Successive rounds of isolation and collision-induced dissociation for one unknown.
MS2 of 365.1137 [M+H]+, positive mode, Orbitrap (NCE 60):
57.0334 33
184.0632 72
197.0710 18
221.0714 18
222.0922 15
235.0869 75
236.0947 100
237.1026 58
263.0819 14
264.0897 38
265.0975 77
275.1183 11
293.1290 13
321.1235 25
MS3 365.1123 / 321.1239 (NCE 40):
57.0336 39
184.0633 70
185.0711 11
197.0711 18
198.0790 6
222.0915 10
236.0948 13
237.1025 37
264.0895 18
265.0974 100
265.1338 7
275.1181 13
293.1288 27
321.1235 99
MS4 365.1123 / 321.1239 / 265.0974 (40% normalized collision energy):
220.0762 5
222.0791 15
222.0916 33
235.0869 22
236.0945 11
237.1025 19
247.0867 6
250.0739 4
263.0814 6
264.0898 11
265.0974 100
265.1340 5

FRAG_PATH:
C20H17N2O5+, minus CO2 gives C19H17N2O3+, minus C3H4O gives C16H13N2O2+
Empirical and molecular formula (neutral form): C20H16N2O5. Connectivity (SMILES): CCC1(O)C(=O)OCc2c1cc1n(c2=O)Cc2cc3c(O)cccc3nc2-1. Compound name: 10-Hydroxycamptothecin.
